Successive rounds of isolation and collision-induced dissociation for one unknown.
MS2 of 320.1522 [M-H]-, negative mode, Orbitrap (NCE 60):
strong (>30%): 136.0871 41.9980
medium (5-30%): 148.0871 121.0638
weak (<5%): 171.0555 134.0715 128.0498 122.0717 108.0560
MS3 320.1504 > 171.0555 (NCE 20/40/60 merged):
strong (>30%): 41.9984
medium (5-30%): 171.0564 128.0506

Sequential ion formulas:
C18H18N5O- -(C8H11N3)-> C10H7N2O-
Based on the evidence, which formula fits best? C18H19N5O. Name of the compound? 6-[4-(5-METHYL-4H-1,2,4-TRIAZOL-3-YL)PIPERIDINE-1-CARBONYL]QUINOLINE. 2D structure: Cc1nc(C2CCN(C(=O)c3ccc4ncccc4c3)CC2)n[nH]1.
